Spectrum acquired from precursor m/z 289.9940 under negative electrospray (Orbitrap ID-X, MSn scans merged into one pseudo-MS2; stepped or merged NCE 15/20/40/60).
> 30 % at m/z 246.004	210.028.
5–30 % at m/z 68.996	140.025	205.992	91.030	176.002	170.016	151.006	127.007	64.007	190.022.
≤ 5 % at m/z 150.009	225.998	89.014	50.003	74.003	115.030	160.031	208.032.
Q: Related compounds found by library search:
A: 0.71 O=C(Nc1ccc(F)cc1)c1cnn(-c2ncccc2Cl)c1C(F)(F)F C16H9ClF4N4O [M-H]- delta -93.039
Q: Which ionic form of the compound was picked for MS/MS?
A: [M-H]-
Q: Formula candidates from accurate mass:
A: C12H4F2N3O2P (+1.2 ppm), C10H5ClF3N3O2 (-3.3 ppm), C11H8F3NOS2 (+4.6 ppm); 26 CHNOPSFCl formulas within 5 ppm
Q: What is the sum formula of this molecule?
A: C10H5ClF3N3O2
Q: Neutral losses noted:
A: CO2 (carbon dioxide) to 246.004
Q: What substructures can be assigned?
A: carboxylic acid, pyridine, pyrazole, trifluoromethyl, aryl chloride
Q: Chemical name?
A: 1-(3-chloropyridin-2-yl)-5-(trifluoromethyl)-1H-pyrazole-4-carboxylic acid
Q: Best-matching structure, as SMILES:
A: O=C(O)c1cnn(-c2ncccc2Cl)c1C(F)(F)F
